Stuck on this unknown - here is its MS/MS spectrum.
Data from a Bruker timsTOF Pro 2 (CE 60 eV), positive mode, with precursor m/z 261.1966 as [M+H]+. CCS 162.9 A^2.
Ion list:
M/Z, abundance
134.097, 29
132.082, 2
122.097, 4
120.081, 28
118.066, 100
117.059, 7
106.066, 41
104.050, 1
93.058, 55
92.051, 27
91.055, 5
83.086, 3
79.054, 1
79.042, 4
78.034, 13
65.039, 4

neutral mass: 260.1889
fragments: 134.097 C9H12N+, 120.081 C8H10N+, 118.066 C8H8N+, 117.059 C8H7N+, 106.066 C7H8N+, 93.058 C6H7N+, 92.051 C6H6N+, 78.034 C5H4N+
formula: C16H24N2O
name: 2-cyclopropyl-2-methyl-N-[2-methyl-2-(pyridin-2-yl)propyl]propanamide
smiles: CC(C)(CNC(=O)C(C)(C)C1CC1)c1ccccn1
